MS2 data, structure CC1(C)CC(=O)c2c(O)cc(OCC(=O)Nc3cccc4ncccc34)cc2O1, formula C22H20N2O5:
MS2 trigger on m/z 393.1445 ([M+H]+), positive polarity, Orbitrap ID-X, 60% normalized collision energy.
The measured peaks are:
(130.0647 3); (143.0726 8); (144.0678 5); (145.0756 6); (153.0178 10); (156.0677 3); (157.0755 100); (165.0178 3)
(185.0705 97); (209.0805 2)
